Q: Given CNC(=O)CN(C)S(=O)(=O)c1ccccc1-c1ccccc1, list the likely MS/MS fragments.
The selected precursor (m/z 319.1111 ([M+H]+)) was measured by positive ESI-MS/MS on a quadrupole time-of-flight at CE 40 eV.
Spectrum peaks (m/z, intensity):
High [> 30 %] | 153.0706
Mid [5–30 %] | 152.0626,165.0705,166.0783,168.0577,200.0293,217.0322
Low [≤ 5 %] | 151.0542,161.0426,171.0268,184.0525,199.0214
